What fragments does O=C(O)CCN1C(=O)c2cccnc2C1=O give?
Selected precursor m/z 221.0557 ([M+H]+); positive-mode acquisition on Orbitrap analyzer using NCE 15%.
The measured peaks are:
<peaks>
203.0447: 1.00 [C10H7N2O3+]
149.0342: 0.58 [C7H5N2O2+]
55.0176: 0.28 [C3H3O+]
161.0342: 0.12 [C8H5N2O2+]
221.0546: 0.12 [C10H9N2O4+]
179.0449: 0.03
</peaks>
